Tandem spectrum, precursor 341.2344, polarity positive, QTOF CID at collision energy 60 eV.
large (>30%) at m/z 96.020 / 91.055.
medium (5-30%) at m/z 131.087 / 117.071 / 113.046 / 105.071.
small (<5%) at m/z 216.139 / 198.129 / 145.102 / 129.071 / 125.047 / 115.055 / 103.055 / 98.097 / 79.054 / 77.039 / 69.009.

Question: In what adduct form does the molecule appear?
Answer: [M+H]+
Question: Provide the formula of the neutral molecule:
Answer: C20H28N4O
Question: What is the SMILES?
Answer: CC1(C)CCN(C(=O)c2ncn(C(C)(C)C)n2)CC1c1ccccc1
